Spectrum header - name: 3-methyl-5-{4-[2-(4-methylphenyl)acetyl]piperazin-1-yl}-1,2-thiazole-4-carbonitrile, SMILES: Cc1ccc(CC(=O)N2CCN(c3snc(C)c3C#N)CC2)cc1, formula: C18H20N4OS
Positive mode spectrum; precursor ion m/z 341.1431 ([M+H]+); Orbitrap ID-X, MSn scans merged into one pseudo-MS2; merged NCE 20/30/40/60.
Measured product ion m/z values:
INTENSE (over 30%): 209.086 [C9H13N4S+] 105.070 [C8H9+]
MODERATE (5 to 30%): 165.048 [C8H9N2S+] 125.017 [C5H5N2S+] 95.049 [C6H7O+] 79.054 [C6H7+] 77.039 [C6H5+] 51.023 [C4H3+]
